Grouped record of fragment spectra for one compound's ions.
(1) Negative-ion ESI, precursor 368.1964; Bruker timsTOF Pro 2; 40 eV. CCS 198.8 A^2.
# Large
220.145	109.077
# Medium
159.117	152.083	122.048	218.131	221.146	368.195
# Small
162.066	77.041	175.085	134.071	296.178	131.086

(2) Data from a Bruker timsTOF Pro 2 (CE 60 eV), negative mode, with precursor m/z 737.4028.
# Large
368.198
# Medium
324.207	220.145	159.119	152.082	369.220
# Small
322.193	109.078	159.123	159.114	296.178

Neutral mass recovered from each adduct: 369.2037 from 368.1964 as [M-H]-; 369.2050 from 737.4028 as [2M-H]-.
{"formula": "C21H27N3O3", "fragments": "from the [M-H]- precursor, 220.145 C12H18N3O-; 159.117 C12H15-; 152.083 C7H10N3O-; 122.048 C6H6N2O-; 109.077 C6H9N2-", "smiles": "Cc1nn(C)c(C)c1C(=O)N1CCC(C(CC(=O)O)c2ccccc2)CC1", "name": "3-phenyl-3-[1-(1,3,5-trimethyl-1H-pyrazole-4-carbonyl)piperidin-4-yl]propanoic acid"}
